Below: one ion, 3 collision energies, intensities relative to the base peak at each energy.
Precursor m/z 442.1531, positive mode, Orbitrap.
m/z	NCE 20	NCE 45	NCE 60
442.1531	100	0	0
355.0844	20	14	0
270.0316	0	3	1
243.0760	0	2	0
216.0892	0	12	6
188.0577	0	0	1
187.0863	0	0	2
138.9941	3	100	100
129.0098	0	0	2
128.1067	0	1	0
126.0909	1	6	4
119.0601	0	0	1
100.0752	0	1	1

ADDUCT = [M+H]+
FORMULA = C23H24ClN3O4
SMILES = O=C1C(=O)N(CCCN2CCOCC2)C(c2cccnc2)C1=C(O)c1ccc(Cl)cc1
